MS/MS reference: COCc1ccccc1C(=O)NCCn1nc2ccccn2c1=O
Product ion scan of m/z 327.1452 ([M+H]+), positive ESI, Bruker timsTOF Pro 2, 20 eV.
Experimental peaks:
119.0500; 3 "C8H7O+"
149.0604; 100 "C9H9O2+"
160.0763; 5 "C10H10NO+"
162.0669; 9 "C8H8N3O+"
295.1196; 99 "C16H15N4O2+"
327.1460; 5 "C17H19N4O3+"
Ion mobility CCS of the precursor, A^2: 175.7
